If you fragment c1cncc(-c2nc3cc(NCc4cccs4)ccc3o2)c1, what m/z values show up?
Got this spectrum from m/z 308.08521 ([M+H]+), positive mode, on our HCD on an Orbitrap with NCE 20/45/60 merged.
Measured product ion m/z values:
-----
97.01027 <100%> [C5H5S+]
308.08500 <44%> [C17H14N3OS+]
211.07404 <36%> [C12H9N3O+]
107.03612 <7%>
105.04430 <4%> [C6H5N2+]
79.04123 <3%> [C5H5N+]
53.03828 <3%>
-----
